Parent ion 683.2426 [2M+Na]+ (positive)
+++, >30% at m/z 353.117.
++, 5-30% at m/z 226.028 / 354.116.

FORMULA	C15H18N6OS
PRECURSOR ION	C30H36N12NaO2S2+
INSTRUMENT	Bruker timsTOF Pro 2
COLLISION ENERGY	60 eV
CCS	258.2
